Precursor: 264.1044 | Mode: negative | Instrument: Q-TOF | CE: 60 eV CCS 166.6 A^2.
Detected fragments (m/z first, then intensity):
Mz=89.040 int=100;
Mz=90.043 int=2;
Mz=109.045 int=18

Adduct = [M-H]-
Formula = C14H16FNO3
Fragments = 109.045 C7H6F-, 89.040 C7H5-
Name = 1-(2-fluoro-4-methylbenzoyl)-3-methylpyrrolidine-3-carboxylic acid
Smiles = Cc1ccc(C(=O)N2CCC(C)(C(=O)O)C2)c(F)c1
